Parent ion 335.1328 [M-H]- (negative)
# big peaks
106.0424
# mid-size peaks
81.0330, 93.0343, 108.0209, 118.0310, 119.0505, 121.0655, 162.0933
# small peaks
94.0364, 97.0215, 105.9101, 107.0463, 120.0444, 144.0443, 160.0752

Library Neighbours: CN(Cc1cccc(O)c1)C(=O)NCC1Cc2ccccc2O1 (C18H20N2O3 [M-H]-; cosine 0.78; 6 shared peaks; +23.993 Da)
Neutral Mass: 336.1398
Candidate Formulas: C16H18F2N4O2 (+0.9 ppm), C15H23ClF2N2O2 (-4.6 ppm), C19H25FS2 (+5.7 ppm), C16H23F3O2S (+8.9 ppm); 58 CHNOPSFCl formulas within 10 ppm
Formula: C16H18F2N4O2
Smiles: CC1COc2ccccc2CN1C(=O)Nc1cnn(CC(F)F)c1
Instrument: Bruker timsTOF Pro 2
Collision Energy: 60 eV
Ccs: 181.8
